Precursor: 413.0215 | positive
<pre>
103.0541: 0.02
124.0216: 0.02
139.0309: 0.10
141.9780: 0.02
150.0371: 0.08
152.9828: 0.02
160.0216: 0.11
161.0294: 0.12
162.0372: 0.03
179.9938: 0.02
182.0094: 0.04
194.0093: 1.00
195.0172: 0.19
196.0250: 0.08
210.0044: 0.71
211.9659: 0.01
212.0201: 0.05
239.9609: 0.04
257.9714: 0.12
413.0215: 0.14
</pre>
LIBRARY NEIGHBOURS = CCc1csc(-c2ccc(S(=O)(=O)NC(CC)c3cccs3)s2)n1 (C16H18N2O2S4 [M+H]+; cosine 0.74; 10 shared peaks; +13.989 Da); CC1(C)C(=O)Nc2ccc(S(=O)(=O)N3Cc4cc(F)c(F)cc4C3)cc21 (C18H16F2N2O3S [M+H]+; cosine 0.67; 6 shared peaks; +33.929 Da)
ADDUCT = [M+H]+
FORMULA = C17H17ClN2O2S3
SMILES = c1(S(=O)(=O)NCCc2ccc(Cl)cc2)cc(-c2nc(C)cs2)sc1C
INSTRUMENT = Orbitrap ID-X
COLLISION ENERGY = 45% (normalized)
